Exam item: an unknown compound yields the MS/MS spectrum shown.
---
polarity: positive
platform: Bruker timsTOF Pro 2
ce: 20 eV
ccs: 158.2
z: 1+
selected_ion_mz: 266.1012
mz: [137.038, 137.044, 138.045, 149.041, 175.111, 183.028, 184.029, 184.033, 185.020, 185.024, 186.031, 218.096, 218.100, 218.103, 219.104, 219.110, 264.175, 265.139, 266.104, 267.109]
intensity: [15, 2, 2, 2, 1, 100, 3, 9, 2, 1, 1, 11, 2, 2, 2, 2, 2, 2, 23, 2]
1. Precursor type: [M+H-NH3]+
2. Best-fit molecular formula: C14H19FN2OS
3. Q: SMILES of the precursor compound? CSCc1cc(C(=O)N2CCCC(N)C2)ccc1F
4. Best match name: 1-{4-fluoro-3-[(methylsulfanyl)methyl]benzoyl}piperidin-3-amine
